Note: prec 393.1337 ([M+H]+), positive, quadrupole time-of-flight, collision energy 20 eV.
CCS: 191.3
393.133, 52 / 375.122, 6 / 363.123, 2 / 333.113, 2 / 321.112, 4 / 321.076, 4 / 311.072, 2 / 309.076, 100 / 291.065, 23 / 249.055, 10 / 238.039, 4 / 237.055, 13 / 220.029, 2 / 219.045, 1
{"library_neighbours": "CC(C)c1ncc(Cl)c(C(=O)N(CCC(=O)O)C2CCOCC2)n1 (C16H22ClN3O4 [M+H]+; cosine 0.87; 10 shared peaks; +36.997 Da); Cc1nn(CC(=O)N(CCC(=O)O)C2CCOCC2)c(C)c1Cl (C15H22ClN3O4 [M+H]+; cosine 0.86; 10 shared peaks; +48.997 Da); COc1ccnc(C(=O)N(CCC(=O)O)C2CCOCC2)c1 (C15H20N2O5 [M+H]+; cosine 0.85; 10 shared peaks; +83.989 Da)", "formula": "C18H21ClN4O4", "precursor_ion": "C18H22ClN4O4+", "smiles": "Cc1nc(C(=O)N(CCC(=O)O)C2CCOCC2)nn1-c1ccccc1Cl"}
